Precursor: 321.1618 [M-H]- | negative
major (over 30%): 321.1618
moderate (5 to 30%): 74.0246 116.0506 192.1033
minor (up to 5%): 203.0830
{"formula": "C20H22N2O2", "diagnostic_ions": "74.0246 = glycinate", "smiles": "CC(CNC(Cc1c[nH]c2ccccc12)C(=O)O)c1ccccc1", "name": "N-(2-phenylpropyl)tryptophan", "instrument": "Orbitrap ID-X", "collision_energy": "NCE 20%"}
